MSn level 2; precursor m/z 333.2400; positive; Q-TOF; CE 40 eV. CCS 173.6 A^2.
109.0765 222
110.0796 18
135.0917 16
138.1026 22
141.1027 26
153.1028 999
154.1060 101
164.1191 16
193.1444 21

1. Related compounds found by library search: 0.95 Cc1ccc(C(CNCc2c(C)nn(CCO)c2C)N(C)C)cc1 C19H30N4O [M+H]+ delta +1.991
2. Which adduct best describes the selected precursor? [M+H]+
3. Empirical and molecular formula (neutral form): C17H28N6O
4. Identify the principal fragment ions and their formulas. 153.1028 C8H13N2O+; 109.0765 C6H9N2+
5. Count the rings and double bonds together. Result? 7
6. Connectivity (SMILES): Cc1nn(CCO)c(C)c1CNC1CCc2nc(C(C)C)nn2C1
